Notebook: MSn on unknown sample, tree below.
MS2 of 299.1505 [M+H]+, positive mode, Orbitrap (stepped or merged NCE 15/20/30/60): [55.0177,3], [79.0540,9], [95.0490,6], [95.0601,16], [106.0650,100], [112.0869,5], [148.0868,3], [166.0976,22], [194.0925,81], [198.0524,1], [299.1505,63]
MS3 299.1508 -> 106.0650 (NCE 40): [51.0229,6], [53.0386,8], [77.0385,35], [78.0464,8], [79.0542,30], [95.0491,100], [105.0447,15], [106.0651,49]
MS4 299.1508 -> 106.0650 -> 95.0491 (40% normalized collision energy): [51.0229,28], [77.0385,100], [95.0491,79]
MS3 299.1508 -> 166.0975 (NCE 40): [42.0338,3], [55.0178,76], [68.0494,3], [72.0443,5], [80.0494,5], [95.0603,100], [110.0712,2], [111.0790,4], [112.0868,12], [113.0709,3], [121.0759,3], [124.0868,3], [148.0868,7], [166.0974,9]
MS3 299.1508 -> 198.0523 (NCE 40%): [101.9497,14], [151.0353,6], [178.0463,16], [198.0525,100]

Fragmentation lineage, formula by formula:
C16H19N4O2+ -(C9H11N3O2)-> C7H8N+
C16H19N4O2+ -(C8H7NO)-> C8H12N3O+
formula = C16H18N4O2
smiles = Cc1n[nH]c(C)c1NC(=O)C1CC(=O)N(c2ccccc2)C1
